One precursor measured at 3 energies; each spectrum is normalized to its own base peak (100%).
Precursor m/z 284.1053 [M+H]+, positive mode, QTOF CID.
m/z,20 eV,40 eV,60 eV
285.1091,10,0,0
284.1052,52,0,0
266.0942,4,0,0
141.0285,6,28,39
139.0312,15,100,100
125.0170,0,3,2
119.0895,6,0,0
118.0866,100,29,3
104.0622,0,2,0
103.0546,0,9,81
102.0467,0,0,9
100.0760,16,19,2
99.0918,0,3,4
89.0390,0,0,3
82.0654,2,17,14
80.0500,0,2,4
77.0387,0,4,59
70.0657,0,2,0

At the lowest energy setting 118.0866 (C5H12NO2+) is the base peak; at the highest, 139.0312 (C8H8Cl+) is.
FRAGMENTS	139.0312 C8H8Cl+, 118.0866 C5H12NO2+, 103.0546 C8H7+, 100.0760 C5H10NO+, 82.0654 C5H8N+, 77.0387 C6H5+
FORMULA	C14H18ClNO3
SMILES	C1C(O)CC(CO)N1C(=O)Cc1cccc(C)c1Cl
